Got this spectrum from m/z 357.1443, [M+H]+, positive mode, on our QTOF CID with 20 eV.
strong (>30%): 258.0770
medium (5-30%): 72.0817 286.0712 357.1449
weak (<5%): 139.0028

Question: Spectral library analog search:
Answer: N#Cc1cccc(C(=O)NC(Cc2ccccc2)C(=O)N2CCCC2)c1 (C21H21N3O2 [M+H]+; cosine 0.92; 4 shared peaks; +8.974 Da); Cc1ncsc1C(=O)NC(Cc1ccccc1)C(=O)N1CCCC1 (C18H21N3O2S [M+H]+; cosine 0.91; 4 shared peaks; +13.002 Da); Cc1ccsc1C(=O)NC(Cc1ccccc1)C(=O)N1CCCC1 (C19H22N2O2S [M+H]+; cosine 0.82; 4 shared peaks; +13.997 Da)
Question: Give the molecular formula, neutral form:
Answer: C19H20N2O5
Question: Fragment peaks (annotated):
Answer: 286.0712 C15H12NO5+, 258.0770 C14H12NO4+, 72.0817 C4H10N+
Question: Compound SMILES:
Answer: O=C(O)c1coc(C(=O)NC(Cc2ccccc2)C(=O)N2CCCC2)c1
